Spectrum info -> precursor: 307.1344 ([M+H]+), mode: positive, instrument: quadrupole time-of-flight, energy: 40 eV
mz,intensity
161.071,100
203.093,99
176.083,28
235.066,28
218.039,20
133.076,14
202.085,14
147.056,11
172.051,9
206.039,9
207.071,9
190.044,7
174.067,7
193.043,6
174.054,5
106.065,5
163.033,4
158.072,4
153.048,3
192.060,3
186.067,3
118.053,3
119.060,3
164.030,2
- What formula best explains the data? C13H18N6OS
- Structure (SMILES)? O=C(N)c1cnn2c1CC(CNc1nc(CC)ns1)CC2
